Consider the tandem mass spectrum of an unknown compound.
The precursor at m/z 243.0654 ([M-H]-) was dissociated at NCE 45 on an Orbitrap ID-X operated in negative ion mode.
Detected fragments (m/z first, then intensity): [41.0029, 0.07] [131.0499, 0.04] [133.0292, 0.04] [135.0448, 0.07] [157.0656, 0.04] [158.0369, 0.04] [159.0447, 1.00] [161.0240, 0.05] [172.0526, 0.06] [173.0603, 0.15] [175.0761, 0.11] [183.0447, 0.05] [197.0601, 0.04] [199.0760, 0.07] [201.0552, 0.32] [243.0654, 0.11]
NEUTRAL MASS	244.0736
PRECURSOR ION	C14H11O4-
FRAGMENTS	199.0760 C13H11O2-; 135.0448 C8H7O2-; 133.0292 C8H5O2-
FORMULA	C14H12O4
CLASS	Stilbenes
NP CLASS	Shikimates and Phenylpropanoids; Stilbenoids
SMILES	c1c(O)cc(O)cc1C=Cc1ccc(O)c(O)c1
NAME	piceatannol
REPORTED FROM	Rheum rhaponticum, Rheum rhabarbarum, Vitis vinifera, among others
